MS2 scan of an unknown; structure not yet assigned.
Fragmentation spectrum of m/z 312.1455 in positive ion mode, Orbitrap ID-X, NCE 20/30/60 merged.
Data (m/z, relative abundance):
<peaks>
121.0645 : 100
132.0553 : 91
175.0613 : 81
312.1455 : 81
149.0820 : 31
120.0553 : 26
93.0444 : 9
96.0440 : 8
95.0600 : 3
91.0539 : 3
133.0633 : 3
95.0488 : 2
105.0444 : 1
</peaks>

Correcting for [M+H]+, the parent compound comes out at 312.1455 - 1.0073 = 311.1382 Da.
Mass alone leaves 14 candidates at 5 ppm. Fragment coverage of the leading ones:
C16H17N5O2 0.0 ppm, 100%
C11H18ClN9 +2.7 ppm, 69%
C13H18FN5O3 -3.7 ppm, 100%
Fragment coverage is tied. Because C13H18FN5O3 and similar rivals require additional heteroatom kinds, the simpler C16H17N5O2 is chosen (0.0 ppm; RDBE 11).
Assign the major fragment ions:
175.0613 C8H7N4O+, loss of C8H11NO
149.0820 C7H9N4+, loss of C9H9NO2
132.0553 C7H6N3+, loss of C9H12N2O2
121.0645 C8H9O+, loss of C8H9N5O; methoxybenzyl
120.0553 C6H6N3+, loss of C10H12N2O2
Substructures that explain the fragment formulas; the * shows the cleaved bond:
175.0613 *C(=O)NCc1nnc2ccccn12
149.0820 *NCc1nnc2ccccn12
132.0553 *Cc1nnc2ccccn12
121.0645 *Cc1ccc(OC)cc1
The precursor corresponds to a C16H17N5O2 species with structure COc1ccc(CNC(=O)NCc2nnc3ccccn23)cc1.
